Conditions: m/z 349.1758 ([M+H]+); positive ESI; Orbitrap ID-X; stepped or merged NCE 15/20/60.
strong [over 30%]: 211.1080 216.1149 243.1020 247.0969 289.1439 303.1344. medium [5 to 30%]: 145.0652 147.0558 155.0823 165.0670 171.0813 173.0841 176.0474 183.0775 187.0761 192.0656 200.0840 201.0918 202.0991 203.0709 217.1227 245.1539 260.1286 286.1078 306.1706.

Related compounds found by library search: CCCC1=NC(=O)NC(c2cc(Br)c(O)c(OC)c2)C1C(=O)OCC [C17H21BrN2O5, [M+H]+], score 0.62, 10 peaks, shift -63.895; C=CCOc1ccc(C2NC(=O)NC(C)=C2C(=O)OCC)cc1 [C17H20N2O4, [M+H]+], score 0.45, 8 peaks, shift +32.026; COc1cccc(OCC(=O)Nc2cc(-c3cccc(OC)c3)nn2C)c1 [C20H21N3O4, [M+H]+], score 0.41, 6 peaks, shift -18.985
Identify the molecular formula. C18H24N2O5
Interpreted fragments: 303.1344 C16H19N2O4+, 289.1439 C17H21O4+, 243.1020 C15H15O3+, 216.1149 C14H16O2+, 211.1080 C10H15N2O3+
Which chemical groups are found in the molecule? ester, methoxy, urea, benzene ring
Can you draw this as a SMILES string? CCCC1=C(C(=O)OCC)C(c2cccc(OC)c2OC)NC(=O)N1
